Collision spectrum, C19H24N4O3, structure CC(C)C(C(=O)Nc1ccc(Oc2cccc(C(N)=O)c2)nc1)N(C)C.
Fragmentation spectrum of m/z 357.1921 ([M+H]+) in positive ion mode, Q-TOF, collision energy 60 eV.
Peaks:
70.0664,0.04 C4H8N+;84.0822,0.12 C5H10N+;85.0897,0.30 C5H11N+;100.1133,1.00 C6H14N+;185.0717,0.03 C11H9N2O+;211.0512,0.04 C12H7N2O2+
Collision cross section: 177.7
